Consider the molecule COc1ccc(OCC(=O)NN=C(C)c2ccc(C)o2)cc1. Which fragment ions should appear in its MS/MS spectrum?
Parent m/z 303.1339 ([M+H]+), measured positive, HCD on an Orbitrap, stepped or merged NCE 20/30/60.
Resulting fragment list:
53.0383 52
95.0487 28
95.0600 10
107.0487 27
108.0439 14
122.0597 95
123.0549 13
123.0674 19
124.0515 9
137.0594 16
137.0706 63
138.0784 40
139.0864 30
149.0593 19
151.0863 66
165.0656 25
179.0814 39
180.0892 44
221.0921 9
303.1338 100
